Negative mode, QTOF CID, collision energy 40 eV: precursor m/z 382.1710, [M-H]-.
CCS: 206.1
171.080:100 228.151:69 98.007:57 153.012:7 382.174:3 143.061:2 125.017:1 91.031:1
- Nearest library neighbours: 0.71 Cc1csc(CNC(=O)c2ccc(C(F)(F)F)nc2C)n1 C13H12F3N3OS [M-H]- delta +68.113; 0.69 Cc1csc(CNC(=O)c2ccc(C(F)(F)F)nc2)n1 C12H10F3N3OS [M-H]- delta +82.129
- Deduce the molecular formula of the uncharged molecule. C20H25N5OS
- Translate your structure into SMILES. Cc1csc(CNC(=O)c2cc(C3CC3)nc3c2c(C)nn3C(C)(C)C)n1
